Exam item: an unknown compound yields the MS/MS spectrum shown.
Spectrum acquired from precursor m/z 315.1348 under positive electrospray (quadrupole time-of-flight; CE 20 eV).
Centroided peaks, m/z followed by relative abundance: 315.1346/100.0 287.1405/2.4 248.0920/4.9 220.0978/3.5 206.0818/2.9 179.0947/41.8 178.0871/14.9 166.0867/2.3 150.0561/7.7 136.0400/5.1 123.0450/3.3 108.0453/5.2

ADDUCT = [M+H]+
FORMULA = C17H18N2O4
GROUPS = amide, methoxy, benzene ring
SMILES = COc1ccc2c(c1)N(C(=O)c1cc(C3CC3)no1)CC(C)O2
